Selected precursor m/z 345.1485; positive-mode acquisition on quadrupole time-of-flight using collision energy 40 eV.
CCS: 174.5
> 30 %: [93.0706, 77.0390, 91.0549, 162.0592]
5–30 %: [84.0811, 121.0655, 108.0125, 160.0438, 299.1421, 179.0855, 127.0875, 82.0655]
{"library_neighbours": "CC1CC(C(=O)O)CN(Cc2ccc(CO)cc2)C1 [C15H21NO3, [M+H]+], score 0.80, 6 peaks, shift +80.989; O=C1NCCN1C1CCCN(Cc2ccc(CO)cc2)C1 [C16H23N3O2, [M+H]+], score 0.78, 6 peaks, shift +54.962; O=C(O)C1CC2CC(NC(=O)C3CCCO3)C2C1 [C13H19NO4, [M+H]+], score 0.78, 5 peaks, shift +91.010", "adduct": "[M+H]+", "formula": "C15H24N2O5S", "fragments": "162.0592 C6H12NO2S+, 160.0438 C6H10NO2S+, 121.0655 C8H9O+, 108.0125 C2H6NO2S+, 93.0706 C7H9+, 91.0549 C7H7+, 84.0811 C5H10N+, 77.0390 C6H5+", "name": "2-{[(1-methanesulfonylpyrrolidin-3-yl)methyl]carbamoyl}spiro[3.3]heptane-2-carboxylic acid", "smiles": "CS(=O)(=O)N1CCC(CNC(=O)C2(C(=O)O)CC3(CCC3)C2)C1"}
